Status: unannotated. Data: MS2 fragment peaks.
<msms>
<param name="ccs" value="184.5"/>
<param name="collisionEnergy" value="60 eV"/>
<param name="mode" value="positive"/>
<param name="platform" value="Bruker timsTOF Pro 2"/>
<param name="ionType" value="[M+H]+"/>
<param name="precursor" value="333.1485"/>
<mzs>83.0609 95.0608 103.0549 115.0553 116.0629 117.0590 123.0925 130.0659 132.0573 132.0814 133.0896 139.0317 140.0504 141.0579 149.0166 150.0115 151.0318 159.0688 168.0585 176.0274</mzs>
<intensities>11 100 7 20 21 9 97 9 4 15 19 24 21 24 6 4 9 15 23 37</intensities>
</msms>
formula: C17H21ClN4O
name: 7-chloro-N-[1-(5-methyl-1H-pyrazol-3-yl)propan-2-yl]-1,2,3,4-tetrahydroisoquinoline-2-carboxamide
smiles: Cc1cc(CC(C)NC(=O)N2CCc3ccc(Cl)cc3C2)n[nH]1
